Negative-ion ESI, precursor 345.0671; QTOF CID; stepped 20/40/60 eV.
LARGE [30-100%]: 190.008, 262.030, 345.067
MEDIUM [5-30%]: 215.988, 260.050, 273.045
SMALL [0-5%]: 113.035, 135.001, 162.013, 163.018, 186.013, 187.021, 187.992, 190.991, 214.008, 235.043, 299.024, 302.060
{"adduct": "[M-H]-", "formula": "C15H14N4O4S", "smiles": "CCOC(=O)Nc1nc2ccc(NC(=O)c3cc(C)no3)cc2s1"}
